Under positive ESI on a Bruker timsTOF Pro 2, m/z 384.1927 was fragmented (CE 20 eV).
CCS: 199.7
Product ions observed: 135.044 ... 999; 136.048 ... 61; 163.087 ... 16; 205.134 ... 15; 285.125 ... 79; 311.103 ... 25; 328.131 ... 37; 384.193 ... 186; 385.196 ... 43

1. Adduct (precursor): [M+H]+
2. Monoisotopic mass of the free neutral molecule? 383.1845
3. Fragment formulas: 328.131 C17H18N3O4+, 285.125 C16H17N2O3+, 135.044 C8H7O2+
4. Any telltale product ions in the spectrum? 135.044 = methylenedioxybenzyl or methoxybenzoyl
5. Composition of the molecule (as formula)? C21H25N3O4
6. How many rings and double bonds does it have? 11
7. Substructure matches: amide, aniline nitrogen, benzene ring
8. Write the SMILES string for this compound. CC(C)(C)NC(=O)c1ccccc1NCC(=O)NCc1ccc2c(c1)OCO2
